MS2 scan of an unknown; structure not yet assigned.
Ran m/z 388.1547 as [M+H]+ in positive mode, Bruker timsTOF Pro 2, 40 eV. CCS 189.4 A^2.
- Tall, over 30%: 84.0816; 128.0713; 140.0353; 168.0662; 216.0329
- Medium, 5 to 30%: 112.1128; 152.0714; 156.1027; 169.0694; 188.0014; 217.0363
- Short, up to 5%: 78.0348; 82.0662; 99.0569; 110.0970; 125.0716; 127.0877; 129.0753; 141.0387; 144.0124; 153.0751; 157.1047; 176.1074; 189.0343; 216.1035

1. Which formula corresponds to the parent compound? C16H25N3O6S
2. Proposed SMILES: CCOC(=O)c1cc(S(=O)(=O)NC2CCN(C(=O)OCC)CC2)cn1C
3. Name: ethyl 4-[5-(ethoxycarbonyl)-1-methyl-1H-pyrrole-3-sulfonamido]piperidine-1-carboxylate
